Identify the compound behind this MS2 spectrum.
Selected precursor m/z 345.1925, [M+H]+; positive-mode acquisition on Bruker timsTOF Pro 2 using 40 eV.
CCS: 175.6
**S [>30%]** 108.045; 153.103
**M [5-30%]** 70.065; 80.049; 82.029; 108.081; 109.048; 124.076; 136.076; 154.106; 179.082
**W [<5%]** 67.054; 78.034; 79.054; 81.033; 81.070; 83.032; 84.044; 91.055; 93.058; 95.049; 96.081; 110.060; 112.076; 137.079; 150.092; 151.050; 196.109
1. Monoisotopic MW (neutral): 344.1848
2. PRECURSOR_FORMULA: C18H25N4O3+
3. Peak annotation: 153.103 C8H13N2O+, 136.076 C8H10NO+, 124.076 C7H10NO+, 108.081 C7H10N+, 108.045 C6H6NO+, 82.029 C4H4NO+, 80.049 C5H6N+, 70.065 C4H8N+
4. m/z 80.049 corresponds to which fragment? C5H6N+
5. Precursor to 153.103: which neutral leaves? C10H12N2O2
6. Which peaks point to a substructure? 70.065 = pyrrolinium (proline/pyrrolidine immonium)
7. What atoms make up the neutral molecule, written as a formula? C18H24N4O3
8. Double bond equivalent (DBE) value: 9
9. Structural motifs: urea, pyridine, pyrrolidine
10. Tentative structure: Cc1cc(C2CCCN2C(=O)NCc2cccnc2OC(C)C)on1
11. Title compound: 2-(3-methyl-1,2-oxazol-5-yl)-N-{[2-(propan-2-yloxy)pyridin-3-yl]methyl}pyrrolidine-1-carboxamide
